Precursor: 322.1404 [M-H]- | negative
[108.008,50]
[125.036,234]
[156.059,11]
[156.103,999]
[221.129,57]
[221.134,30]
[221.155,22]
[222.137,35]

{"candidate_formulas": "C15H21N3O5 (-1.4 ppm), C11H22F5N3S (+6.9 ppm), C17H23FNO2P (+8.1 ppm); 36 CHNOPSFCl formulas within 10 ppm", "formula": "C15H21N3O5", "fragments": "156.103 C8H14NO2-, 125.036 C5H5N2O2-, 108.008 C5H2NO2-", "groups": "carboxylic acid; amide; piperidine; pyrimidine", "smiles": "C1C(CCC(=O)O)CCCN1C(=O)Cn1ccc(=O)n(C)c1=O", "name": "3-{1-[2-(3-methyl-2,4-dioxo-1,2,3,4-tetrahydropyrimidin-1-yl)acetyl]piperidin-3-yl}propanoic acid", "instrument": "Bruker timsTOF Pro 2", "collision_energy": "40 eV", "ccs": "187.6"}
